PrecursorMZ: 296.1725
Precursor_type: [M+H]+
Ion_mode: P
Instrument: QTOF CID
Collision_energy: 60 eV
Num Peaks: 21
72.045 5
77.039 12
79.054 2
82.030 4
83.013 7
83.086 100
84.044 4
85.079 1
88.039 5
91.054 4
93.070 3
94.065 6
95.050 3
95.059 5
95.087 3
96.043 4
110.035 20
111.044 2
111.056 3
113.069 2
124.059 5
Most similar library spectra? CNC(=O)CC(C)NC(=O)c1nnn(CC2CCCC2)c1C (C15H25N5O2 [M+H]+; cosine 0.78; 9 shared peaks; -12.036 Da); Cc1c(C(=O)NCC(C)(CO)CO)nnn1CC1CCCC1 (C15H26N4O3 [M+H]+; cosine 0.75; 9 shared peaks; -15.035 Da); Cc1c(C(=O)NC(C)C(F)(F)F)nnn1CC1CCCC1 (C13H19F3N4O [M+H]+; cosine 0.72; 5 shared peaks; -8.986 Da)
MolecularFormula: C13H21N5O3
Top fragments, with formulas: 110.035 C4H4N3O+, 88.039 C3H6NO2+, 83.086 C6H11+
Structure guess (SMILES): Cc1c(C(=O)NCC(O)C(N)=O)nnn1CC1CCCC1
